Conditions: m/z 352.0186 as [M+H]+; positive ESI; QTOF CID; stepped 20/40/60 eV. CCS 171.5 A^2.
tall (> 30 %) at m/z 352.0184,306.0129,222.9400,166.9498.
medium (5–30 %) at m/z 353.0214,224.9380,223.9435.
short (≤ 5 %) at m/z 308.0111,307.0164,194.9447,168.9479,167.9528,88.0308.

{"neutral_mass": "351.0106", "precursor_ion": "C15H15BrNO4+", "fragments": "306.0129 C14H13BrNO2+; 222.9400 C9H4BrO2+; 166.9498 C7H4Br+", "neutral_losses": "CH2O2 (formic acid (or H2O + CO)) to 306.0129", "formula": "C15H14BrNO4", "rdbe": "9", "groups": "carboxylic acid; amide; benzene ring; pyrrolidine; furan; aryl bromide", "smiles": "CC1(C(=O)O)CCN(C(=O)c2cc3cccc(Br)c3o2)C1"}
